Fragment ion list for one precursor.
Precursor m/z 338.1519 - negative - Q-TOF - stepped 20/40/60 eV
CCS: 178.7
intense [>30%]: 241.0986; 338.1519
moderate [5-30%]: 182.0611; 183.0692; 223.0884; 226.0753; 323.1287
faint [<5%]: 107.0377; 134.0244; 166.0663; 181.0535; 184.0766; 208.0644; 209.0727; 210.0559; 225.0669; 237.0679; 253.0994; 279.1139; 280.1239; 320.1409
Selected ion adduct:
[M-H]-
Calc. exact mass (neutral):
339.1583
Precursor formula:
C19H20N3O3-
Dominant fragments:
323.1287 C18H17N3O3-, 241.0986 C14H13N2O2-, 226.0753 C13H10N2O2-, 223.0884 C14H11N2O-, 182.0611 C12H8NO-
Label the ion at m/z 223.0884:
C14H11N2O-
Losses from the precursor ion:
CH3 (a methyl radical) to 323.1287
What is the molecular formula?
C19H21N3O3
Anyone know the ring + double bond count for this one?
11
Which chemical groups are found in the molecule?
amide; methoxy; aniline nitrogen; benzene ring; pyrrolidine
Structure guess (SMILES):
COc1ccccc1Nc1ccccc1C(=O)N1CCC(C(N)=O)C1
